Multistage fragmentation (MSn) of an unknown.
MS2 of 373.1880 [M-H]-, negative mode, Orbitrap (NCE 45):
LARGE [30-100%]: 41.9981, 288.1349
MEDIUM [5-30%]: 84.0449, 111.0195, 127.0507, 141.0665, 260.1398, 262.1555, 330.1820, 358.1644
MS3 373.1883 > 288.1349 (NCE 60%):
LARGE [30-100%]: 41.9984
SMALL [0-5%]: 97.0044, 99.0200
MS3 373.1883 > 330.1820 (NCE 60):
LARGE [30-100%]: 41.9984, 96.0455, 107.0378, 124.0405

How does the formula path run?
C19H25N4O4- -(C4H7NO)-> C15H18N3O3-
C19H25N4O4- -(CHNO)-> C18H24N3O3-
Question: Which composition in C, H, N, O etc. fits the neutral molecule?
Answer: C19H26N4O4
Question: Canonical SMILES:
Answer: COc1ccccc1N1CCC(NC(=O)CN2C(=O)NC(C)(C)C2=O)CC1
